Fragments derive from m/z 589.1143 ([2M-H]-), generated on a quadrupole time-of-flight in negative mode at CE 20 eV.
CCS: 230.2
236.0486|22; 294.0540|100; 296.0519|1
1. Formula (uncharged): C14H14ClNO4
2. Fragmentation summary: 294.0540 C14H13ClNO4-, 236.0486 C12H11ClNO2-
3. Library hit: 2-[2-chloro-4-(cyclopent-3-ene-1-amido)phenoxy]acetic acid
4. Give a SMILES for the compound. O=C(O)COc1ccc(NC(=O)C2CC=CC2)cc1Cl
